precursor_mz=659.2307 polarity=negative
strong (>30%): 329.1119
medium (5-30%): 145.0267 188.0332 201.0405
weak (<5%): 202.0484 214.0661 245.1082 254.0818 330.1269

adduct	[2M-H]-
formula	C15H17F3N2O3
smiles	CC1(NCC(=O)O)CCN(C(=O)c2cccc(C(F)(F)F)c2)C1
name	2-({3-methyl-1-[3-(trifluoromethyl)benzoyl]pyrrolidin-3-yl}amino)acetic acid
instrument	Bruker timsTOF Pro 2
collision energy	60 eV
ccs	242.8
